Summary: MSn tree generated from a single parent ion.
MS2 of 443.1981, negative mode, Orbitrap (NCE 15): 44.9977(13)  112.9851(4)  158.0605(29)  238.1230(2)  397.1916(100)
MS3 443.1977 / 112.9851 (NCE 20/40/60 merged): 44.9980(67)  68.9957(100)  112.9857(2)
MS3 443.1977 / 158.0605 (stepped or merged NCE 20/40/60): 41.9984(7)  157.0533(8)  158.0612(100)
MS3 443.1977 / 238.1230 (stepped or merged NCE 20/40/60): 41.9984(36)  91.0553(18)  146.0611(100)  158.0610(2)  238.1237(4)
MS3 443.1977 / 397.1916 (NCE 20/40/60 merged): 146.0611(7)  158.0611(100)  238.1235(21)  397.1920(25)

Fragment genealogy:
C27H27N2O4-, minus C17H19NO3 gives C10H8NO-
C27H27N2O4-, minus C11H11NO3 gives C16H16NO-
C27H27N2O4-, minus CH2O2 gives C26H25N2O2-
{"adduct": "[M+HCOO]-", "formula": "C26H26N2O2", "smiles": "CC(NC(=O)C(Cc1ccccc1)Cc1ccccc1)c1ccc2c(c1)CC(=O)N2"}
